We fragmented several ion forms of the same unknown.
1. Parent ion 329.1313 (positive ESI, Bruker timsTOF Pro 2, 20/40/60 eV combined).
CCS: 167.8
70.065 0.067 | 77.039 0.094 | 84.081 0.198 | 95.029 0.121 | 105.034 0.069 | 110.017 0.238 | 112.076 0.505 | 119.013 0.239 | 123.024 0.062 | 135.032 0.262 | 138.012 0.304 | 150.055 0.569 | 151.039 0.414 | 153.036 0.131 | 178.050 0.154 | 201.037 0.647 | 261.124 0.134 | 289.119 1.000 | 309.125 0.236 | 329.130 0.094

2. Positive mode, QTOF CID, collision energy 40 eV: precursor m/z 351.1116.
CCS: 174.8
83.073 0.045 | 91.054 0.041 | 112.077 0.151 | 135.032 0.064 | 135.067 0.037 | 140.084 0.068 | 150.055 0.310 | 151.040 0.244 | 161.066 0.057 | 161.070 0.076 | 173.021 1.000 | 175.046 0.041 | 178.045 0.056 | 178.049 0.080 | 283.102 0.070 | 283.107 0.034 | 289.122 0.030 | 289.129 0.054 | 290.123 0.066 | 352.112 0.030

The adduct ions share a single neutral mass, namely 328.1240 from 329.1313 as [M+H]+; 328.1224 from 351.1116 as [M+Na]+.
1. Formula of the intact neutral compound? C15H18F2N2O4
2. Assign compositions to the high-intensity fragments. from the [M+H]+ precursor, 289.119 C15H17N2O4+, 201.037 C9H7F2O3+, 151.039 C8H7O3+, 150.055 C8H8NO2+, 112.076 C6H10NO+
3. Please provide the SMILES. COc1cccc(C(=O)NC2CCCCNC2=O)c1OC(F)F
4. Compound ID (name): 2-(difluoromethoxy)-3-methoxy-N-(2-oxoazepan-3-yl)benzamide
